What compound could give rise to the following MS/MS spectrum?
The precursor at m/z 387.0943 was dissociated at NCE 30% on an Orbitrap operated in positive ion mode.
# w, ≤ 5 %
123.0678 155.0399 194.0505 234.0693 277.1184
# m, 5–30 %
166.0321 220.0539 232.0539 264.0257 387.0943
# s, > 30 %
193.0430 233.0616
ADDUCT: [M+H]+
FORMULA: C18H18N4O2S2
SMILES: COc1ccc2c(c1)SCC(NNC1=Nc3ccc(OC)cc3SC1)=N2
